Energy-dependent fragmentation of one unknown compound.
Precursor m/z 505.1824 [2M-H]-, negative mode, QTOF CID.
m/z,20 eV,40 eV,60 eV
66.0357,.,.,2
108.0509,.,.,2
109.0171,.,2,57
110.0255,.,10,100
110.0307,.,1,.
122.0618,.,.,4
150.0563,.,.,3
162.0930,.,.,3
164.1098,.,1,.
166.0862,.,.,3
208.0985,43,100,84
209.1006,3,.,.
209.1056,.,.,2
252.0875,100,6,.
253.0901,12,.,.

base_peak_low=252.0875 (C12H14NO5-); base_peak_high=110.0255 (C5H4NO2-)
fragments: 252.0875 C12H14NO5-, 208.0985 C11H14NO3-, 110.0255 C5H4NO2-, 109.0171 C5H3NO2-
formula: C12H15NO5
smiles: CC(NC(=O)c1ccc(C(=O)O)o1)C1CCCO1
